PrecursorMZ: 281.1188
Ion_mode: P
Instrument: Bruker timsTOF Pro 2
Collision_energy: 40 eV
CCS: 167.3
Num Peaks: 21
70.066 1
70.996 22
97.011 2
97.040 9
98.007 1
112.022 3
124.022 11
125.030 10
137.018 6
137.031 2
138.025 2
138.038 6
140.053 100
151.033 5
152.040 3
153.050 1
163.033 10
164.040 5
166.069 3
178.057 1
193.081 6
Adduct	[M+H]+
Precursor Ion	C11H17N6OS+
Formula	C11H16N6OS
Rdbe	7
Groups	urea; thiazole
Smiles	CCCc1nc(Cn2cc(CNC(N)=O)nn2)cs1
